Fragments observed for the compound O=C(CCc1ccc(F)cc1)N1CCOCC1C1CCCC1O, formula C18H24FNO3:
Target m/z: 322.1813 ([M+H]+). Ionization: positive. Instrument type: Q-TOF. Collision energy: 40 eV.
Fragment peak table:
m/z (Th)  I(rel)    annotation
72.0451   33        C3H6NO+
77.0388   22        C6H5+
86.0605   472       C4H8NO+
93.0705   23
103.0551  85
109.0456  499       C7H6F+
123.0614  498       C8H8F+
150.0718  22        C9H9FN+
154.1235  999       C9H16NO+
172.1344  40        C9H18NO2+
194.0983  190       C11H13FNO+
Collision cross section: 169.9
